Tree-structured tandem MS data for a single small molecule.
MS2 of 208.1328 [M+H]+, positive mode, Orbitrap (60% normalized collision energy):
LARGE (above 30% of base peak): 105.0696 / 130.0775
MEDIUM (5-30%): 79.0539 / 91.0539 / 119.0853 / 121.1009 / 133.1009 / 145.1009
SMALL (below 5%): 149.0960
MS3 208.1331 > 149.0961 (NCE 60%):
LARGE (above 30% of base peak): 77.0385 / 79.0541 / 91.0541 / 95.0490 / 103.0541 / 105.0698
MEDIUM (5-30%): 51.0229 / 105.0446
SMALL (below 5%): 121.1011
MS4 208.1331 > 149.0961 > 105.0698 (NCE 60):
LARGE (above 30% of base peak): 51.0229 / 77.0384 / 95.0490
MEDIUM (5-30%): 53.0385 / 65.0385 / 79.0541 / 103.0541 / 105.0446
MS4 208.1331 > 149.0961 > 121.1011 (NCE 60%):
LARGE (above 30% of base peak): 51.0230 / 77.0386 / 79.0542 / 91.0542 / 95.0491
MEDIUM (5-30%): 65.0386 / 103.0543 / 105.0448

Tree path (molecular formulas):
C12H18NO2+ -(C2H5NO)-> C10H13O+ -(C2H4O)-> C8H9+
C12H18NO2+ -(C2H5NO)-> C10H13O+ -(CO)-> C9H13+
Deduce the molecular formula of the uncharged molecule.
C12H17NO2
Predicted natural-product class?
Amino acids and Peptides / Small peptides / Aminoacids
Canonical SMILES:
Cc1cc(C)c(CC(N)C(=O)O)c(C)c1
So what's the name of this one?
2-Amino-3-(2,4,6-trimethylphenyl)propanoic acid
Producer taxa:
Mus musculus
